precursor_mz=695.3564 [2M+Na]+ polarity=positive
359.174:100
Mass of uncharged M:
336.1838
Write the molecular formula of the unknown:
C21H24N2O2
How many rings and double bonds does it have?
11
Instrument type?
Bruker timsTOF Pro 2
Energy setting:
20/40/60 eV combined
CCS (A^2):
252.2
